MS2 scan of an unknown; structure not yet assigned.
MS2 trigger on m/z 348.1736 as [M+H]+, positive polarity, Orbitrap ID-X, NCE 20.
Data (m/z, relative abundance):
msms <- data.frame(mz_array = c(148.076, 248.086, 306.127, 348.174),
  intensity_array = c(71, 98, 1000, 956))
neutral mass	347.1667
precursor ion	C18H26N3O2S+
fragments	306.127 C15H20N3O2S+; 248.086 C12H14N3OS+
neutral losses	C3H6 (propene) to 306.127
formula	C18H25N3O2S
rdbe	8
groups	nitrile, thioether, pyridine, morpholine
smiles	CC(C)Sc1nc(N2CCOCC2)c2c(c1C#N)CC(C)(C)OC2
